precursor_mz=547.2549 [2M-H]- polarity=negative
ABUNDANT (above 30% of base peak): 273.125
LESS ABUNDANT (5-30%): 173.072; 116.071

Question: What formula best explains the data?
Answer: C15H18N2O3
Question: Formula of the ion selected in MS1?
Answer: C30H35N4O6-
Question: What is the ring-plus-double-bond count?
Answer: 8
Question: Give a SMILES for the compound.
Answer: CC(C)(CC(=O)O)NC(=O)Cn1ccc2ccccc21
Question: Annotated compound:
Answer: 3-[2-(1H-indol-1-yl)acetamido]-3-methylbutanoic acid
Question: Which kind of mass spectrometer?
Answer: Bruker timsTOF Pro 2
Question: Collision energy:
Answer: 20/40/60 eV combined
Question: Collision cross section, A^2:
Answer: 232.7
